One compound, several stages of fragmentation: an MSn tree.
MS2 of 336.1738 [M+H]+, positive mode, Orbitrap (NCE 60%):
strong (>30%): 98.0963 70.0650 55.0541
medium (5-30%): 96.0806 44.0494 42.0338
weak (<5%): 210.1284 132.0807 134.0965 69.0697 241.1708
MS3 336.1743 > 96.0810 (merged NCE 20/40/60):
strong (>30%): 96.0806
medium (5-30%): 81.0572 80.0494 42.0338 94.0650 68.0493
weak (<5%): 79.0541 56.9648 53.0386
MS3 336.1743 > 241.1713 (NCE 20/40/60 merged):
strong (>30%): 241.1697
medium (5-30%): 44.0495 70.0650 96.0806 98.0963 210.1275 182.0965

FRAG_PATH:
C17H26N3O2S+ -(C11H16N2O2S)-> C6H10N+
C17H26N3O2S+ -(CH5NO2S)-> C16H21N2+
Formula: C17H25N3O2S
Class: Indoles and derivatives / Indoles
Smiles: CNS(=O)(=O)CCc1ccc2[nH]cc(C3CCN(C)CC3)c2c1
Name: naratriptan
